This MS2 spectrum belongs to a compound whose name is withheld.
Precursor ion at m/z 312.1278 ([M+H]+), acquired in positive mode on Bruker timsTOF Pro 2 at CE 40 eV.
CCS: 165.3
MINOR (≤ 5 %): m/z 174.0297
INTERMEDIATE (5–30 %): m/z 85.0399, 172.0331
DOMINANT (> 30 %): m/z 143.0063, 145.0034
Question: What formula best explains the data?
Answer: C15H19ClFN3O
Question: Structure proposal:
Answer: Cc1nnc(CN(Cc2ccc(Cl)cc2F)C(C)(C)C)o1
Question: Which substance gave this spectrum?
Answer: tert-butyl[(4-chloro-2-fluorophenyl)methyl][(5-methyl-1,3,4-oxadiazol-2-yl)methyl]amine
